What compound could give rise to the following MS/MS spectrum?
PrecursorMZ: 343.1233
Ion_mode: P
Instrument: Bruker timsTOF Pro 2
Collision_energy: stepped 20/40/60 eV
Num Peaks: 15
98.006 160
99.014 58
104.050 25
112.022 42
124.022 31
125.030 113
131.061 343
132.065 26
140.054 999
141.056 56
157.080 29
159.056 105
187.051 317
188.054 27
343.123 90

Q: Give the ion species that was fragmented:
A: [M+H]+
Q: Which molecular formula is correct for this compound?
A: C17H18N4O2S
Q: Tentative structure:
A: CCC(C)(NC(=O)Cn1c(=O)cnc2ccccc21)c1nccs1
